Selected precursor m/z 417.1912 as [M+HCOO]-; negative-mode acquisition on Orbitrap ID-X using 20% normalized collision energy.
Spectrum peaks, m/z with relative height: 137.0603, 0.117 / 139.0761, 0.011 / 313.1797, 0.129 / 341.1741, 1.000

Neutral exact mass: 372.1937. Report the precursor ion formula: C23H29O7-. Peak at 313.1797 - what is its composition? C20H25O3-. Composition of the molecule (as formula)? C22H28O5. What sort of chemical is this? Steroids and steroid derivatives / Hydroxysteroids. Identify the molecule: meprednisone. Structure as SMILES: CC1CC2C3CCC4=CC(=O)C=CC4(C)C3C(=O)CC2(C)C1(O)C(=O)CO.
